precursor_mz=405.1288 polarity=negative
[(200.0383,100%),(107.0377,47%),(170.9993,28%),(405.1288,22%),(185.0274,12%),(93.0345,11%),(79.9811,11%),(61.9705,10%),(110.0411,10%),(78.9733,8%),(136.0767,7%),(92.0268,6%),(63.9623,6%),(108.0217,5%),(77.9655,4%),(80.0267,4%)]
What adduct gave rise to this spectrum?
[M-H]-
Theoretical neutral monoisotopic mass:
406.1363
Formulas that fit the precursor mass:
C20H23FN2O4S (-0.4 ppm), C21H19FN6S (-3.7 ppm), C19H26F3O2PS (+4.3 ppm); 93 CHNOPSFCl formulas within 5 ppm
Elemental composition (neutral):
C20H23FN2O4S
Looking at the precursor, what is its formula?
C20H22FN2O4S-
What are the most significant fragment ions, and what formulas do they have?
200.0383 C8H10NO3S-, 170.9993 C6H5NO3S-, 107.0377 C6H5NO-
functional_groups:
amide; sulfonamide; benzene ring; piperidine; aryl fluoride
Which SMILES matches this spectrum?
N1(S(=O)(=O)c2cccc(OCC)c2)CCC(C(=O)Nc2ccc(F)cc2)CC1
Instrument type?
Orbitrap ID-X, MSn scans merged into one pseudo-MS2
Which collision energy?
merged NCE 20/30/40/60
